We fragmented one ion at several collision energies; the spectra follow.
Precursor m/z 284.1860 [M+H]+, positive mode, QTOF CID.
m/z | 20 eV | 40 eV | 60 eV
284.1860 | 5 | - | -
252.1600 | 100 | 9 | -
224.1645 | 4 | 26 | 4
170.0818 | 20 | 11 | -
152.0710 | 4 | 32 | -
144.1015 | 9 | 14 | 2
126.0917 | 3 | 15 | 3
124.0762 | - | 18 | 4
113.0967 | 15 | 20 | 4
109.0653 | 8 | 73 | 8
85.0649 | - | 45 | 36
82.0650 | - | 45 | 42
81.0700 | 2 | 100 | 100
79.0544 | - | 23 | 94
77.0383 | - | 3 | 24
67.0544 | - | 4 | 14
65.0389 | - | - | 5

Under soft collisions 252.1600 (C14H22NO3+) leads; under hard collisions 81.0700 (C6H9+) leads.
FRAGMENTS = 252.1600 C14H22NO3+, 224.1645 C13H22NO2+, 170.0818 C8H12NO3+, 152.0710 C8H10NO2+, 144.1015 C7H14NO2+, 126.0917 C7H12NO+, 124.0762 C7H10NO+, 113.0967 C7H13O+
FORMULA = C15H25NO4
SMILES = COC1(C(=O)N2CCC(CC(=O)O)CC2)CCCCC1
